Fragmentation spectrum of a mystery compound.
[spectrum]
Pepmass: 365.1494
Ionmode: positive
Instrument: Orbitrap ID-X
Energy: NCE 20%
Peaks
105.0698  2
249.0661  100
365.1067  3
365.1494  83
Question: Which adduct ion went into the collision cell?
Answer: [M+H]+
Question: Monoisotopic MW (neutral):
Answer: 364.1423
Question: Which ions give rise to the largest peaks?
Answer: 249.0661 C15H9N2O2+
Question: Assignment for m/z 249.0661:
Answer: C15H9N2O2+
Question: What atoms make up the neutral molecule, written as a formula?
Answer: C21H20N2O4
Question: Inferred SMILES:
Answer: CC(C)(C)C(=O)COC(=O)c1cccc(-c2nnc(-c3ccccc3)o2)c1
Question: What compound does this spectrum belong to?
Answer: 3,3-dimethyl-2-oxobutyl 3-(5-phenyl-1,3,4-oxadiazol-2-yl)benzoate
